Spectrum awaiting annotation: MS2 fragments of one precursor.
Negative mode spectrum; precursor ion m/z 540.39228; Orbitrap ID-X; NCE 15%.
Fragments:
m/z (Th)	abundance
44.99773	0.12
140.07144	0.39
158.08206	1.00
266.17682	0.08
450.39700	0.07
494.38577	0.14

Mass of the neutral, [M+HCOO]- basis: 540.39228 - 44.9982 = 495.3941 Da
Elemental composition C29H53NO5 (+3.4 ppm, RDBE 4), picked from 13 formulas within 5 ppm.
Top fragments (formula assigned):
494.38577 C29H52NO5-, loss of formic acid from the adduct (CH2O2)
450.39700 C28H52NO3-, loss of C2H2O4
266.17682 C15H24NO3-, loss of C15H30O4
158.08206 C7H12NO3-, loss of C23H42O4
140.07144 C7H10NO2-, loss of C23H44O5
44.99773 CHO2-, loss of C29H53NO5
The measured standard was orlistat (C29H53NO5), SMILES CCCCCCCCCCCC(CC1OC(=O)C1CCCCCC)OC(=O)C(CC(C)C)NC=O.
Is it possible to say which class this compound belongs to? Amino acids, peptides, and analogues
